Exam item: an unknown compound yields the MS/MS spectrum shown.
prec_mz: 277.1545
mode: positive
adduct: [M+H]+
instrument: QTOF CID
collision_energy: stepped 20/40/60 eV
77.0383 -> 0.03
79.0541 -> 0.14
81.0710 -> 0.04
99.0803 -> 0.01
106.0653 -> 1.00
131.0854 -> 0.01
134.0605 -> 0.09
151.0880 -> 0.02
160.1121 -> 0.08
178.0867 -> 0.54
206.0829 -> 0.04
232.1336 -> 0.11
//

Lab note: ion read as [M+H]+, so M = 277.1545 - 1.0073 = 276.1472 Da.
Formula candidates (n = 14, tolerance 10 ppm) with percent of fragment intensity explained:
C15H20N2O3 -0.6 ppm, 100%
C9H21N6O2P +3.1 ppm, 94%
C8H17FN8O2 +5.0 ppm, 94%
Note: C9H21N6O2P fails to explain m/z 206.0829, but C15H20N2O3 accounts for it as C11H12NO3+.
The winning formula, C15H20N2O3, shows a -0.6 ppm deviation and RDBE 7.
What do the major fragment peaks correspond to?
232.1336 C14H18NO2+, loss of formamide (or NH3 + CO) (CH3NO)
178.0867 C10H12NO2+, loss of C5H9NO
134.0605 C8H8NO+, loss of C7H13NO2
106.0653 C7H8N+, loss of C8H13NO3
79.0541 C6H7+, loss of C9H14N2O3
Cleaved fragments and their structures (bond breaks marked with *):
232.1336 *C(NC(=O)C(C)OCC1CC1)c1ccccc1
178.0867 *OC(C)C(=O)NC(*)c1ccccc1
134.0605 *C(C(N)=O)c1ccccc1
106.0653 *NC(*)c1ccccc1
The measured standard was N-[carbamoyl(phenyl)methyl]-2-(cyclopropylmethoxy)propanamide (C15H20N2O3), SMILES CC(OCC1CC1)C(=O)NC(C(N)=O)c1ccccc1.
